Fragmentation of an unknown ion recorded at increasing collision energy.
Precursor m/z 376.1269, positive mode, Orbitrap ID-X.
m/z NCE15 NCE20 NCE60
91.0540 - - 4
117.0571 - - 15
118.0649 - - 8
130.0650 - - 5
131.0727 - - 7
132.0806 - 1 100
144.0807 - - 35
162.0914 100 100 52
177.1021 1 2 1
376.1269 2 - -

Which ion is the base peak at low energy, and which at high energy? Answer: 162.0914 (C10H12NO+) and 132.0806 (C9H10N+), respectively.
ADDUCT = [M+H]+
FRAGMENTS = 162.0914 C10H12NO+, 144.0807 C10H10N+, 132.0806 C9H10N+, 117.0571 C8H7N+
FORMULA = C19H16F3N3O2
SMILES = OCC1CN(Cc2nc(-c3cccc(C(F)(F)F)c3)no2)c2ccccc21
